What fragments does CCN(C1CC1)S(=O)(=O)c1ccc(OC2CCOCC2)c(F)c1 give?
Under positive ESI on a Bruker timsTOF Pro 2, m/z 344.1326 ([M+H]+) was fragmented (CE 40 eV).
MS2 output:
# Major (>30%)
70.066 [C4H8N+], 84.081 [C5H10N+], 111.025 [C6H4FO+], 158.992 [C6H4FO2S+], 174.987 [C6H4FO3S+]
# Moderate (5-30%)
85.090 [C5H11N+], 127.019, 139.030
# Minor (<5%)
83.031, 130.995
